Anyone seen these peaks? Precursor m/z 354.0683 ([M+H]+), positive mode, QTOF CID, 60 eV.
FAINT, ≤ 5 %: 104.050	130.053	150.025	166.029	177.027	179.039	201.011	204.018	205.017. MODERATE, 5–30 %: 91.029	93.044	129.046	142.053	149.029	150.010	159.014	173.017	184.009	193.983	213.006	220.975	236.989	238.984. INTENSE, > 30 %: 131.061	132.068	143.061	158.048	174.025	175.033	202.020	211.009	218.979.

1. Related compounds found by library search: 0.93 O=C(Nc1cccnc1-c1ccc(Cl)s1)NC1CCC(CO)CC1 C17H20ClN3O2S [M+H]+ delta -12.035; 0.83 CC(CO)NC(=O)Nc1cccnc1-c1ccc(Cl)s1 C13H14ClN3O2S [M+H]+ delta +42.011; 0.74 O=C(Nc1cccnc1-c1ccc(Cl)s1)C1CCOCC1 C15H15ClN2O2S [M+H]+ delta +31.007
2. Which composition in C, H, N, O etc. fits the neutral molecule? C15H16ClN3O3S
3. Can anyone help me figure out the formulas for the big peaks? 218.979 C10H4ClN2S+; 175.033 C9H7N2S+; 174.025 C9H6N2S+
4. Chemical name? 1-[2-(5-chlorothiophen-2-yl)pyridin-3-yl]-3-[3-(hydroxymethyl)oxolan-3-yl]urea
5. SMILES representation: C1OCCC1(CO)NC(=O)Nc1cccnc1-c1ccc(Cl)s1
